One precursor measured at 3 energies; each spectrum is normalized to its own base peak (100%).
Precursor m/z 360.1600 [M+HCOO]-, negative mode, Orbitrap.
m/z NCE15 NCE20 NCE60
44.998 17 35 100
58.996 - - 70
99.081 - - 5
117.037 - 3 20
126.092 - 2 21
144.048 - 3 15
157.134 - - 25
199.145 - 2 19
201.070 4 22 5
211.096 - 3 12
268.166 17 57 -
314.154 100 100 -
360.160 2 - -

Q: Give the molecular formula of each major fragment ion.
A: 314.154 C14H24N3O3S-, 268.166 C13H22N3O3-, 211.096 C9H13N3O3-, 201.070 C8H13N2O2S-, 199.145 C10H19N2O2-, 157.134 C8H17N2O-, 144.048 C6H10NOS-, 126.092 C7H12NO-
Q: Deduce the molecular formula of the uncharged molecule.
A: C14H25N3O3S
Q: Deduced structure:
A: CC(=O)NCCCNC(=O)C1CSCN1C(=O)C(C)(C)C
